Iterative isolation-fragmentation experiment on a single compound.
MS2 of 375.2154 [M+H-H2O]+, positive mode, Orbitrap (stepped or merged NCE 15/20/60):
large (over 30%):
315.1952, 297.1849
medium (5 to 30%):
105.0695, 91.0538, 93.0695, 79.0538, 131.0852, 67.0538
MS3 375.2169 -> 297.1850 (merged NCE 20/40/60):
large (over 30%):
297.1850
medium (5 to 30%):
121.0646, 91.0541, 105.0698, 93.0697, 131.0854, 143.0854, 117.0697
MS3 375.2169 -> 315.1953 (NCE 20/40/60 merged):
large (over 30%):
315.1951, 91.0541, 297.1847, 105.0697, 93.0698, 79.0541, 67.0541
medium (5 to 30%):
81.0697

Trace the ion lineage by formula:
C22H31O5+ -(C2H6O3)-> C20H25O2+
C22H31O5+ -(C2H4O2)-> C20H27O3+
Formula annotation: C22H32O6. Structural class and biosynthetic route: Terpenoids; Diterpenoids; Colensane and Clerodane diterpenoids. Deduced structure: CC(=O)OCC12CCC(C)C(C)(CCC3=CC(=O)OC3)C1CC(O)C=C2CO. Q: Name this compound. Blinin.
